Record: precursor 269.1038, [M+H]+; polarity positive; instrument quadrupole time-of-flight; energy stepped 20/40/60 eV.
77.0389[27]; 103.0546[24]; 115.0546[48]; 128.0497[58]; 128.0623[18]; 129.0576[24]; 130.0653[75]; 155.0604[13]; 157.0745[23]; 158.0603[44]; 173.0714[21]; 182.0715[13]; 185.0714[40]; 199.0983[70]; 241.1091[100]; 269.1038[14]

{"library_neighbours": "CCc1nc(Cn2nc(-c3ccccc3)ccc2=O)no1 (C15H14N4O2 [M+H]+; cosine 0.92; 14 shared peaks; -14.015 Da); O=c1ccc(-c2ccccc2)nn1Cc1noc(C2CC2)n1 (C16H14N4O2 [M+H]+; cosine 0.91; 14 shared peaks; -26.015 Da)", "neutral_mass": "268.0960", "candidate_formulas": "C6H14ClFN8O (+0.8 ppm), C14H12N4O2 (+1.9 ppm), C12H17N2O3P (-4.3 ppm), C13H16O6 (+6.8 ppm); 21 CHNOPSFCl formulas within 10 ppm", "formula": "C14H12N4O2", "diagnostic_ions": "77.0389 = phenyl", "smiles": "Cc1nc(Cn2nc(-c3ccccc3)ccc2=O)no1", "name": "2-[(5-methyl-1,2,4-oxadiazol-3-yl)methyl]-6-phenyl-2,3-dihydropyridazin-3-one"}
